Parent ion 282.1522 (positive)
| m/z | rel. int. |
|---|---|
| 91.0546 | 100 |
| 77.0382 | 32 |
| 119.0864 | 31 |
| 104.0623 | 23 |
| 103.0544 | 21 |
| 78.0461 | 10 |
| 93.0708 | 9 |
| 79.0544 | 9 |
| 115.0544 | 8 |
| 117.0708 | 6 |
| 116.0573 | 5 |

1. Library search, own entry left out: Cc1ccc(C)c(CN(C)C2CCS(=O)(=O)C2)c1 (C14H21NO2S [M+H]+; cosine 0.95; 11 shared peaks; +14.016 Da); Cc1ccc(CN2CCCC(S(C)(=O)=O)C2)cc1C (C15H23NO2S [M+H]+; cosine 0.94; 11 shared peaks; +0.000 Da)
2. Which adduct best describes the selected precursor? [M+H]+
3. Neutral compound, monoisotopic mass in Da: 281.1449
4. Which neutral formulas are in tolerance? C15H23NO2S (-0.1 ppm), C10H24ClN5S (+2.9 ppm), C11H23NO7 (-9.0 ppm); 14 CHNOPSFCl formulas within 10 ppm
5. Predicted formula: C15H23NO2S
6. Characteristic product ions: 77.0382 = phenyl
7. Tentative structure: Cc1cc(C)c(S(=O)(=O)N(C)C(C)C2CC2)c(C)c1
8. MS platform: Bruker timsTOF Pro 2
9. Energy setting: 60 eV
10. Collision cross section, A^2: 159.1
